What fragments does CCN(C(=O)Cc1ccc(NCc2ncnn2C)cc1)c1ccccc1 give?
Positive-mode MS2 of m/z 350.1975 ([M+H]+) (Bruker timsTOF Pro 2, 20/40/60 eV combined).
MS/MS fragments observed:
77.0389: 3 <C6H5+> / 84.0558: 41 <C3H6N3+> / 89.0387: 2 <C7H5+> / 90.0466: 3 <C7H6+> / 91.0545: 6 <C7H7+> / 92.0550: 4 / 93.0579: 3 <C6H7N+> / 94.0653: 5 <C6H8N+> / 106.0653: 11 <C7H8N+> / 117.0572: 2 <C8H7N+> / 118.0653: 39 <C8H8N+> / 119.0727: 17 <C8H9N+> / 120.0446: 12 <C7H6NO+> / 122.0966: 24 <C8H12N+> / 146.0603: 19 <C9H8NO+> / 148.0749: 2 <C9H10NO+> / 201.1137: 24 <C11H13N4+> / 229.1090: 9 <C12H13N4O+> / 267.1497: 100 <C17H19N2O+> / 350.1982: 39 <C20H24N5O+>
